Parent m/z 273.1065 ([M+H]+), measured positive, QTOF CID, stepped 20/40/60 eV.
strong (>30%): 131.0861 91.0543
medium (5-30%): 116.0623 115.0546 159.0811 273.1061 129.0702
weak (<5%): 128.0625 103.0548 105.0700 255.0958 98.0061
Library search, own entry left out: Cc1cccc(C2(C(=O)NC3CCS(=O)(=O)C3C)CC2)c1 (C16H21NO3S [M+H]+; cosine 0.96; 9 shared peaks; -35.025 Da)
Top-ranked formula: C15H16N2OS
Give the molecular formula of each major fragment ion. 159.0811 C11H11O+, 131.0861 C10H11+, 129.0702 C10H9+, 116.0623 C9H8+, 115.0546 C9H7+, 91.0543 C7H7+
Annotated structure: C1(C(=O)NCc2nccs2)(c2cccc(C)c2)CC1
Putative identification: 1-(3-methylphenyl)-N-[(1,3-thiazol-2-yl)methyl]cyclopropane-1-carboxamide
